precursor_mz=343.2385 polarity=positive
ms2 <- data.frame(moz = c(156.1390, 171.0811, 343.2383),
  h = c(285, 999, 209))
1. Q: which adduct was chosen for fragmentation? [M+H]+
2. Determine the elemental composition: C21H30N2O2
3. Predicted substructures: alcohol, methoxy, secondary amine, tertiary amine, benzene ring, piperidine
4. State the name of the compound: 1-[4-({[(6-methoxynaphthalen-2-yl)methyl]amino}methyl)piperidin-1-yl]propan-2-ol
5. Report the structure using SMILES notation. COc1ccc2cc(CNCC3CCN(CC(C)O)CC3)ccc2c1
6. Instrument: Bruker timsTOF Pro 2
7. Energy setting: 20 eV
8. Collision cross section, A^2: 181.0
